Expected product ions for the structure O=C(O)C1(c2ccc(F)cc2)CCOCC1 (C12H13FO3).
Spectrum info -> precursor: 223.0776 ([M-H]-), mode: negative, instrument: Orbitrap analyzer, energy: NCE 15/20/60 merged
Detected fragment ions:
large, above 30% of base peak at m/z 177.0713, 163.0557, 133.0453.
medium, 5-30% at m/z 223.0767, 179.0870, 135.0609, 191.0505, 97.0290.
